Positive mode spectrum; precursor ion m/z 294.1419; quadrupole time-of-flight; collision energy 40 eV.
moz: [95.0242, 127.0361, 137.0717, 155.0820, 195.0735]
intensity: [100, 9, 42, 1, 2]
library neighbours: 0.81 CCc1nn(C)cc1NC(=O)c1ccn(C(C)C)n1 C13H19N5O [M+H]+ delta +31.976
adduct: [M+H]+
neutral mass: 293.1340
candidate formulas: C10H23N5OS2 (+0.8 ppm), C15H17F2N3O (+2.2 ppm), C9H19F4N3O3 (-5.6 ppm), C11H24N3O2PS (+6.6 ppm); 20 CHNOPSFCl formulas within 10 ppm
formula: C15H17F2N3O
precursor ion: C15H18F2N3O+
groups: amide, benzene ring, imidazole, aryl fluoride
smiles: Fc1cc(F)cc(CN(C)C(=O)c2cn(C(C)C)cn2)c1
